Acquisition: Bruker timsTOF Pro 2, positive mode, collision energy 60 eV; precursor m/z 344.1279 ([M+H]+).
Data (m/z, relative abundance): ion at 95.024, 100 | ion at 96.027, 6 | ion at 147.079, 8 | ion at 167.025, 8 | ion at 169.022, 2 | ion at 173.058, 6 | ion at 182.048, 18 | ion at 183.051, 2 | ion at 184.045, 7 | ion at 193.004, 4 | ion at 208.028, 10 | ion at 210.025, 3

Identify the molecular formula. C17H18ClN5O
Which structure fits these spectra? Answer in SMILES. Cn1c(NC(=O)c2ccnn2C2CCCC2)nc2cc(Cl)ccc21
Compound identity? N-(5-chloro-1-methyl-1H-1,3-benzodiazol-2-yl)-1-cyclopentyl-1H-pyrazole-5-carboxamide
